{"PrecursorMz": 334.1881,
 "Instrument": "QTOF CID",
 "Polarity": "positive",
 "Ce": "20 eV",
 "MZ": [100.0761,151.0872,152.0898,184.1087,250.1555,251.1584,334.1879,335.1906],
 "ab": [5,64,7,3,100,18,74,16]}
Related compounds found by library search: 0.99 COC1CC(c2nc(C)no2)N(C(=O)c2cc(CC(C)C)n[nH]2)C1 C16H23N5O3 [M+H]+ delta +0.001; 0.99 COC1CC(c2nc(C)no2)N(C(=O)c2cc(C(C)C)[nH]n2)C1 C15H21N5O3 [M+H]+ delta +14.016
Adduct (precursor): [M+H]+
Suggest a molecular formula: C16H23N5O3
Deduce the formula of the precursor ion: C16H24N5O3+
What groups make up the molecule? amide; methoxy; pyrrolidine; pyrazole
Enter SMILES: COC1CC(c2nc(C)no2)N(C(=O)c2cc(C(C)(C)C)n[nH]2)C1
Substance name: 5-[(2R,4R)-1-(3-tert-butyl-1H-pyrazole-5-carbonyl)-4-methoxypyrrolidin-2-yl]-3-methyl-1,2,4-oxadiazole
